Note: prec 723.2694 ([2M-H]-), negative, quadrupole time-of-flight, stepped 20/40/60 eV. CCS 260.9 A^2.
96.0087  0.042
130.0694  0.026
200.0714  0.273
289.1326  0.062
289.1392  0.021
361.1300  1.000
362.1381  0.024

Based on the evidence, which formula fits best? C20H18N4O3. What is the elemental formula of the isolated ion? C40H35N8O6-. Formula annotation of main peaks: 361.1300 C20H17N4O3-, 289.1326 C14H17N4O3-, 96.0087 C4H2NO2-. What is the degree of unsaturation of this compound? 14. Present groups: carboxylic acid, amide, benzene ring. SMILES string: O=C(O)C1Cc2ccccc2CN1C(=O)c1cn(Cc2ccccc2)nn1.
